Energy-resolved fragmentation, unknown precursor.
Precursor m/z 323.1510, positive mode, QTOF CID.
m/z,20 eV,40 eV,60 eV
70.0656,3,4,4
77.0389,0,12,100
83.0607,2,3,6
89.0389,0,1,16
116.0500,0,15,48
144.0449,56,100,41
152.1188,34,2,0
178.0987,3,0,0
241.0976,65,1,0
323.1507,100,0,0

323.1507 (C18H19N4O2+) is most intense at low collision energy but is overtaken by 77.0389 (C6H5+) at high collision energy.
Question: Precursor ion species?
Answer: [M+H]+
Question: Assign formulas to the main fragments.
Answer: 241.0976 C14H13N2O2+, 152.1188 C8H14N3+, 144.0449 C9H6NO+, 116.0500 C8H6N+, 77.0389 C6H5+
Question: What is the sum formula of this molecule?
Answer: C18H18N4O2
Question: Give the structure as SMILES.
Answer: Cc1cnn(C2CCN(C(=O)c3cc(-c4ccccc4)no3)C2)c1
